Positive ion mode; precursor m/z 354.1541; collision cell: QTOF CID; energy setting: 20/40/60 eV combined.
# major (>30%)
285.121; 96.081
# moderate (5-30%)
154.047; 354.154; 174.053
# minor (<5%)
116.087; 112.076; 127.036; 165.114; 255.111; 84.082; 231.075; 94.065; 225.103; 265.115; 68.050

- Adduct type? [M+H]+
- Molecular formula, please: C16H18F3N5O
- Main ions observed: 285.121 C14H16F3N2O+, 174.053 C8H7F3N+, 112.076 C6H10NO+, 96.081 C6H10N+
- Index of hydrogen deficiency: 9
- What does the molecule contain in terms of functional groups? amide, tertiary amine, benzene ring, piperidine, trifluoromethyl
- Output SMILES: O=C(CN1CCCC(n2ccnn2)C1)Nc1ccccc1C(F)(F)F
